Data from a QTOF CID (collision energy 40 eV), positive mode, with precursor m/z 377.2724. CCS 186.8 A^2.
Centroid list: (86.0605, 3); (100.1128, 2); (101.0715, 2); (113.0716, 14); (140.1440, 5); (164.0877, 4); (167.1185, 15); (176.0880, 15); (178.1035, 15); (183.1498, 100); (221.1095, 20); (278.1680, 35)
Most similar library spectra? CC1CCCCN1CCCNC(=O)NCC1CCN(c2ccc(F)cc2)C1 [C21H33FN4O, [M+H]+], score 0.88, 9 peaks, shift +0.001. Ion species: [M+H]+. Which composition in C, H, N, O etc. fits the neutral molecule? C21H33FN4O. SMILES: c1cc(F)ccc1N1CCC(CNC(=O)NCC(C)N2CCCCC2C)C1.
